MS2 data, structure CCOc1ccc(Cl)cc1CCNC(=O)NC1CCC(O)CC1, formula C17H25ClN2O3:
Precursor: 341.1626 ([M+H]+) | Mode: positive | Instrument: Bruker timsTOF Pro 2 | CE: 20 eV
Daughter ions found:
# m/e  RA
116.1077  5
155.0268  16
183.0579  76
200.0847  100
208.0068  10
341.1628  15
Collision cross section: 182.7
